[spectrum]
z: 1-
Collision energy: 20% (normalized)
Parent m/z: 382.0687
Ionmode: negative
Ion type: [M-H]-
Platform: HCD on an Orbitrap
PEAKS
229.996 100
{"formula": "C16H15F2N3O4S", "smiles": "COc1ccnc(C[S+]([O-])c2nc3ccc(OC(F)F)cc3[nH]2)c1OC", "name": "pantoprazole"}
